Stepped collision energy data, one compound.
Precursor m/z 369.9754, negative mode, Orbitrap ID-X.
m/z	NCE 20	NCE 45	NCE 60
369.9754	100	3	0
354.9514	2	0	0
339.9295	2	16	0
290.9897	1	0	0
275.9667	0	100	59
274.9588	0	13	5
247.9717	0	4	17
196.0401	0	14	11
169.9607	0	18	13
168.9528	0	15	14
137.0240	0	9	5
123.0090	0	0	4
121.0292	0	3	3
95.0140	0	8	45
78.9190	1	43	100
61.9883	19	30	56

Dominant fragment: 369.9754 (C14H13BrNO4S-) at low energy, 78.9190 (Br-) at high energy.
Give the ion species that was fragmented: [M-H]-
Can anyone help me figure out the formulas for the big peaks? 339.9295 C12H7BrNO4S-; 169.9607 C6H5BrN-; 168.9528 C6H4BrN-; 78.9190 Br-
Molecular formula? C14H14BrNO4S
Assigned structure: COc1ccc(OC)c(S(=O)(=O)Nc2ccc(Br)cc2)c1
